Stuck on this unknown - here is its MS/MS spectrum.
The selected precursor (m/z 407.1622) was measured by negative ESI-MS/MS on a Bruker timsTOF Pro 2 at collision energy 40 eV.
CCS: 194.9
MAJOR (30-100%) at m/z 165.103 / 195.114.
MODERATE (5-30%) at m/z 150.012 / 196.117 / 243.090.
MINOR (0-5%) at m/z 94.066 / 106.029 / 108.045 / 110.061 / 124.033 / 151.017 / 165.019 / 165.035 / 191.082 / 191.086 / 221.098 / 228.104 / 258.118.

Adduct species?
[M+HCOO]-
Monoisotopic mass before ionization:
362.1642
Annotated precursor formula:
C20H24FN2O6-
Determine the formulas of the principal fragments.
195.114 C10H15N2O2-; 165.103 C9H13N2O-; 150.012 C8H3FO2-
What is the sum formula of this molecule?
C19H23FN2O4
Structural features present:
amide, methoxy, benzene ring, pyrrolidine, aryl fluoride
Write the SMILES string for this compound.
C1COC2CC(C(=O)NC3CC3)N(C(=O)Cc3ccc(OC)cc3F)C12
